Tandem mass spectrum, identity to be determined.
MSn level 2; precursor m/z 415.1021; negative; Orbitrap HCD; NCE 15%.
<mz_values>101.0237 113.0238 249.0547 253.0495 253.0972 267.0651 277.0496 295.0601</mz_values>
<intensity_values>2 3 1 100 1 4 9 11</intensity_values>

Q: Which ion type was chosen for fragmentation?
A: [M-H]-
Q: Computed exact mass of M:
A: 416.1107
Q: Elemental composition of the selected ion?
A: C21H19O9-
Q: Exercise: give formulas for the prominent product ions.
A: 295.0601 C17H11O5-; 277.0496 C17H9O4-; 267.0651 C16H11O4-; 253.0495 C15H9O4-
Q: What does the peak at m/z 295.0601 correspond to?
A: C17H11O5-
Q: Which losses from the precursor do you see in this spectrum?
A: C6H10O5 (an anhydrohexose) to 253.0495
Q: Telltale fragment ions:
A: 113.0238 = hexuronic-acid or hexose ring fragment
Q: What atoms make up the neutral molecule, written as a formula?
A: C21H20O9
Q: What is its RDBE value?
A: 12
Q: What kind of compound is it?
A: Benzenoids / Anthracenes
Q: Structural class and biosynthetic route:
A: Polyketides; Polycyclic aromatic polyketides
Q: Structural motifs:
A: ketone; phenol; alcohol; glycoside; benzene ring
Q: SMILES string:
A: Cc1cc(O)c2c(c1)C(=O)c1cccc(OC3OC(CO)C(O)C(O)C3O)c1C2=O
Q: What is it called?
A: Chrysophanol-8-O-beta-D-glucopyranoside
Q: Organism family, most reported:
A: Polygonaceae
